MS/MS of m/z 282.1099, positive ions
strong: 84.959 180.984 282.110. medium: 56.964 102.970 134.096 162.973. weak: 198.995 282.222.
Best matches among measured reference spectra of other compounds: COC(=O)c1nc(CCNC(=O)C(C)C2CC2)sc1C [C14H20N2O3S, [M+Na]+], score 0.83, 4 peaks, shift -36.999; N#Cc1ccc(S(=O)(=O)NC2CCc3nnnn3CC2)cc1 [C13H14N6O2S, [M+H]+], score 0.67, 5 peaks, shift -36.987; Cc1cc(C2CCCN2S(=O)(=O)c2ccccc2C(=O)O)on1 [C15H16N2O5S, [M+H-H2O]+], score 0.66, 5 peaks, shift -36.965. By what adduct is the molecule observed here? [M+Na]+. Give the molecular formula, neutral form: C15H17NO3. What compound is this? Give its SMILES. Cc1ccc(NC(=O)C2C3CCCC32)cc1C(=O)O. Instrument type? Orbitrap ID-X. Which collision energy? stepped or merged NCE 20/30/60.
